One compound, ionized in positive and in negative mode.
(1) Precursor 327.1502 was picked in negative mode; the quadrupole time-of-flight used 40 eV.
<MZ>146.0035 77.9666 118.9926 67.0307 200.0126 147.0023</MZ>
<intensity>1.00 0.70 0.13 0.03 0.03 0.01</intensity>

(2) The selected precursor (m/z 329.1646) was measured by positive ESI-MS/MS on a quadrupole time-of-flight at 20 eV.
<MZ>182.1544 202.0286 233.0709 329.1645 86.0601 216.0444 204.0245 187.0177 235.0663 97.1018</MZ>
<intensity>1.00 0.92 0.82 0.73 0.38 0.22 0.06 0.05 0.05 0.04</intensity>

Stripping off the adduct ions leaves 328.1575 from 327.1502 as [M-H]-, 328.1573 from 329.1646 as [M+H]+.
Formula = C14H24N4O3S
Fragments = from the [M-H]- precursor, 146.0035 C3H4N3O2S-; 77.9666 NO2S-; 67.0307 C3H3N2-
Smiles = CN(C(=O)CCn1cc(S(N)(=O)=O)cn1)C1CCCCCC1
